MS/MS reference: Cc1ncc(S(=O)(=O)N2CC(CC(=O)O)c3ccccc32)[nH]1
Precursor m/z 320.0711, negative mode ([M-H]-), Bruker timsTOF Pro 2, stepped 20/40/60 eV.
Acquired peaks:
n	MZ	rel. int.
1	65.0151	0.037
2	80.0387	0.304
3	81.0464	0.095
4	95.0260	0.106
5	96.0335	0.491
6	130.0659	0.021
7	143.9999	0.421
8	145.0075	0.047
9	276.0810	0.173
10	302.0606	0.069
11	320.0715	1.000
CCS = 163.8
